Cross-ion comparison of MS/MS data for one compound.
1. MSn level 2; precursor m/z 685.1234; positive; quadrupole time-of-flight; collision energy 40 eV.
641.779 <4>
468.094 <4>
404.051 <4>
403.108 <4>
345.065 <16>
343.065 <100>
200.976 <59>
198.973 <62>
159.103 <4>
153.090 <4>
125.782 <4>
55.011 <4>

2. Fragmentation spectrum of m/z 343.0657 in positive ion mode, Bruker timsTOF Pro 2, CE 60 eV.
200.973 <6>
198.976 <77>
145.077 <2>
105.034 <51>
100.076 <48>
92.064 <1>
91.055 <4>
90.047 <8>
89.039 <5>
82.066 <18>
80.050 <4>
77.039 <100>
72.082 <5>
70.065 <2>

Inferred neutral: 342.0581 from 685.1234 as [2M+H]+, 342.0584 from 343.0657 as [M+H]+
Question: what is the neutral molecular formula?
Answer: C14H19BrN2O3
Question: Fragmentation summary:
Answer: from the [M+H]+ precursor, 198.976 C8H8BrO+, 105.034 C7H5O+, 100.076 C5H10NO+, 82.066 C5H8N+, 77.039 C6H5+
Question: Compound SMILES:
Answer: COc1ccc(CNC(=O)C2NCCOC2C)cc1Br
